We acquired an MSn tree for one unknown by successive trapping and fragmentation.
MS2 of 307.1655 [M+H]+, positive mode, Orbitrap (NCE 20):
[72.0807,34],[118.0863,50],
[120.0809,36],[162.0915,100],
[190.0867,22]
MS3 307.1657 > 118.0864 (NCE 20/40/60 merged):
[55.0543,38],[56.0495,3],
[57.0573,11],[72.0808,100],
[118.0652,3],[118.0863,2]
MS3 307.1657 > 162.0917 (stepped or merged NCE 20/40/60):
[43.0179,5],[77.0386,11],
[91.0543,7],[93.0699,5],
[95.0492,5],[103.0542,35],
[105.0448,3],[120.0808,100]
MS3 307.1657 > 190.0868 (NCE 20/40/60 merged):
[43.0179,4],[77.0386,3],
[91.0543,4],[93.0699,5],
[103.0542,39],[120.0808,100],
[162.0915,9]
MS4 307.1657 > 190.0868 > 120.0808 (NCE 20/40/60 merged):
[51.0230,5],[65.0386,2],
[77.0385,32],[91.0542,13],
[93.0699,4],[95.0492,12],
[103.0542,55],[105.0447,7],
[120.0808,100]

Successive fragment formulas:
C16H23N2O4+ -(C11H11NO2)-> C5H12NO2+
C16H23N2O4+ -(C6H11NO3)-> C10H12NO+
C16H23N2O4+ -(C5H11NO2)-> C11H12NO2+ -(C3H2O2)-> C8H10N+
Candidate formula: C16H22N2O4
How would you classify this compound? Amino acids, peptides, and analogues
SMILES: CC(=O)NC(Cc1ccccc1)C(=O)NC(C(=O)O)C(C)C
Which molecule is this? acetyl-phenylalanylvaline
